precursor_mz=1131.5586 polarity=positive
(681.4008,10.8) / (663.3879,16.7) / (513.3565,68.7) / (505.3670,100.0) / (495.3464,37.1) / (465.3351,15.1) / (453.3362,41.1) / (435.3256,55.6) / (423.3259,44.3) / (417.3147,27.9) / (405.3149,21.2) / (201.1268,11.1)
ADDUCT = [M+H]+
NEUTRAL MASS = 1130.5509
FORMULA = C55H86O24
CLASS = Prenol lipids / Terpene glycosides
NP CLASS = Terpenoids / Triterpenoids / Oleanane triterpenoids
SMILES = CC=C(C)C(=O)OC1C(OC(C)=O)C2(CO)C(O)CC3(C)C(=CCC4C5(C)CCC(OC6OC(C(=O)O)C(OC7OC(CO)C(O)C(O)C7O)C(O)C6OC6OC(CO)C(O)C(O)C6O)C(C)(CO)C5CCC43C)C2CC1(C)C
NAME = beta-Escin
INSTRUMENT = Orbitrap ID-X
COLLISION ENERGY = NCE 15%
